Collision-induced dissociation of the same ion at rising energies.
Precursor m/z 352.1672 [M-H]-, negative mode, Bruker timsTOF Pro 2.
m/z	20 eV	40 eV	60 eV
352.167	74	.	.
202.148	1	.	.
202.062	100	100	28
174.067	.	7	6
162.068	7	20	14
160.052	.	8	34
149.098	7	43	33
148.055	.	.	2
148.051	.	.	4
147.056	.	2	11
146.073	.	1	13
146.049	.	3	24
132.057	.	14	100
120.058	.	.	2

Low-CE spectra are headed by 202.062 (C10H8N3O2-); high-CE spectra are headed by 132.057 (C7H6N3-).
formula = C20H23N3O3
smiles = CCC(C)c1ccccc1OCC(=O)N1CC(=O)Nc2c(C)ccnc21
